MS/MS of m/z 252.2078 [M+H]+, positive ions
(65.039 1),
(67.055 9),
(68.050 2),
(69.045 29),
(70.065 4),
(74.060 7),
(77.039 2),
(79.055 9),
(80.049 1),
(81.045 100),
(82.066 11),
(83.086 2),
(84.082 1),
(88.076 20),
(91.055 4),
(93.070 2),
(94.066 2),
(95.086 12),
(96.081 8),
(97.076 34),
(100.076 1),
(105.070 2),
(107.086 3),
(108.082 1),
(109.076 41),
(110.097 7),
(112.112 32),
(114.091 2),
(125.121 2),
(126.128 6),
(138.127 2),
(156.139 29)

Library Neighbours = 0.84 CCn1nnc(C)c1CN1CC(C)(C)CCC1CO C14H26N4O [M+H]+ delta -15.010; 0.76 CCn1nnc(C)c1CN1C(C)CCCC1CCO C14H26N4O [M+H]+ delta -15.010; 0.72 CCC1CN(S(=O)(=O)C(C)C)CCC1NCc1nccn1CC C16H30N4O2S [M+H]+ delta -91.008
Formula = C14H25N3O
Fragments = 156.139 C9H18NO+, 112.112 C7H14N+, 109.076 C6H9N2+, 97.076 C5H9N2+, 81.045 C4H5N2+
Smiles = CCn1ccnc1CN1CC(C)(C)CCC1CO
Instrument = Bruker timsTOF Pro 2
Collision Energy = 60 eV
